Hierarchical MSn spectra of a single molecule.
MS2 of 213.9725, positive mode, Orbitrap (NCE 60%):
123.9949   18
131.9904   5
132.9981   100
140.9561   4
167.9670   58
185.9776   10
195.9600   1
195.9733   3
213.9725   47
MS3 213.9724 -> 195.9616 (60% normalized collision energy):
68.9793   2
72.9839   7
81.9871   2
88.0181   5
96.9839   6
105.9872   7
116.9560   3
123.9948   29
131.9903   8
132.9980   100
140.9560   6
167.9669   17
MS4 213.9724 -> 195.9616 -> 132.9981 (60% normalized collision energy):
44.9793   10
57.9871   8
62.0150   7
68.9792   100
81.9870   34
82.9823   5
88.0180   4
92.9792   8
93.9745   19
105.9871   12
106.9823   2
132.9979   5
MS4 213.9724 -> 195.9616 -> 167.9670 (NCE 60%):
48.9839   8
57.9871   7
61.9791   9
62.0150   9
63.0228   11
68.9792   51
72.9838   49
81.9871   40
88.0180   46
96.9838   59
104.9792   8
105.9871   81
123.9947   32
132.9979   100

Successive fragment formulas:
C8H5ClNO2S+ -(H2O)-> C8H3ClNOS+ -(CClO)-> C7H3NS+
C8H5ClNO2S+ -(H2O)-> C8H3ClNOS+ -(CO)-> C7H3ClNS+
Which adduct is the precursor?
[M+H]+
Molecular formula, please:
C8H4ClNO2S
Putative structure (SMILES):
O=C(O)c1csc2cc(Cl)cnc12
